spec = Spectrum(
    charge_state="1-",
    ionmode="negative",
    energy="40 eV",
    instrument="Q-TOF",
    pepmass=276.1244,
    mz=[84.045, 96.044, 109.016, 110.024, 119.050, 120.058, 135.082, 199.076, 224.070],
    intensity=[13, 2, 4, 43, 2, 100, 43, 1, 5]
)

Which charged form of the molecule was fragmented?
[M-H]-
Mass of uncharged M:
277.1314
Candidate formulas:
C15H19NO4 (+1.0 ppm), C8H16F5N5 (-3.3 ppm), C16H20FNS (+5.9 ppm), C13H16FN5O (-8.0 ppm), C13H18F3NO2 (+9.8 ppm); 15 CHNOPSFCl formulas within 10 ppm
Formula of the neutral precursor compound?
C15H19NO4
Major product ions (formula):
135.082 C9H11O-; 120.058 C8H8O-; 110.024 C5H4NO2-
Which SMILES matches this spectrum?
COc1cc(CCNC(=O)C2CC2C(=O)O)ccc1C
